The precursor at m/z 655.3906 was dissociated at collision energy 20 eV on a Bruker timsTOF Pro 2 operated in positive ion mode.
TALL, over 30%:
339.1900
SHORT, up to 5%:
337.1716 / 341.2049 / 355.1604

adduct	[2M+Na]+
formula	C16H24N6O
fragments	339.1900 C16H24N6NaO+
